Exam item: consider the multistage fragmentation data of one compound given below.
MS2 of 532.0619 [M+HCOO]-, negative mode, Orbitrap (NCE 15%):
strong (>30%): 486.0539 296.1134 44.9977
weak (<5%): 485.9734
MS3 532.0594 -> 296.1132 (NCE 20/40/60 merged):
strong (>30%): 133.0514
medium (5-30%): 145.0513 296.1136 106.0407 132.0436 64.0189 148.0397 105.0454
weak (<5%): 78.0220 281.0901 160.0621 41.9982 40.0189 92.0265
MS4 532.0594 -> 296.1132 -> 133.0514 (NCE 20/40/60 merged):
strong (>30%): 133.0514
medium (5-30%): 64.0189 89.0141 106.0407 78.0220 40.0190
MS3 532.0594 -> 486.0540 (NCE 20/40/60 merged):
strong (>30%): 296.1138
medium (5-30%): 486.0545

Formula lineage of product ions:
C23H20Cl2N5O4S- -(CH2O2)-> C22H18Cl2N5O2S-
Q: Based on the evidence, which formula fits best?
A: C22H19Cl2N5O2S
Q: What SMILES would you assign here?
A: COc1ccc(C(=O)NCCc2nnc3ccc(SCc4ccc(Cl)cc4Cl)nn23)cc1
